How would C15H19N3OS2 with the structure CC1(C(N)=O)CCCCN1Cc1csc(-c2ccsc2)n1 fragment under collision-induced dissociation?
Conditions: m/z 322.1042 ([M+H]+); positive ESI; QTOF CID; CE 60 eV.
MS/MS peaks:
**dominant** 70.9953	110.0062 [C5H4NS+]	179.9940 [C8H6NS2+]
**intermediate** 96.0809 [C6H10N+]	152.9831
**minor** 98.0965 [C6H12N+]	109.0100	112.0016	136.0223 [C7H6NS+]
